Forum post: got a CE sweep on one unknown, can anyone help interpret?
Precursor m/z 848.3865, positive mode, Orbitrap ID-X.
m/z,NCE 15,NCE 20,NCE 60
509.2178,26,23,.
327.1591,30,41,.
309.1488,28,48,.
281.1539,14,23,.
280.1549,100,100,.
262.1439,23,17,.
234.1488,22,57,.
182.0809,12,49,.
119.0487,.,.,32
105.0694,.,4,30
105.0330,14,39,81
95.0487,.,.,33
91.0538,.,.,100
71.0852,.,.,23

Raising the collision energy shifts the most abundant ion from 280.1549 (C15H22NO4+) to 91.0538 (C7H7+).
Question: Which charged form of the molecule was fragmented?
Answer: [M+H]+
Question: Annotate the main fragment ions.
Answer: 509.2178 C29H33O8+, 280.1549 C15H22NO4+, 262.1439 C15H20NO3+, 234.1488 C14H20NO2+, 119.0487 C8H7O+, 105.0330 C7H5O+, 95.0487 C6H7O+, 91.0538 C7H7+
Question: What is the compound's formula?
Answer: C46H57NO14
Question: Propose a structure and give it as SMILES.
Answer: CC(=O)OC1C(=O)C2(C)C(O)CC3OCC3(OC(C)=O)C2C(OC(=O)c2ccccc2)C2(O)CC(OC(=O)C(O)C(NC(=O)CCCCC)c3ccccc3)C(C)=C1C2(C)C
Question: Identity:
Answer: Taxol C
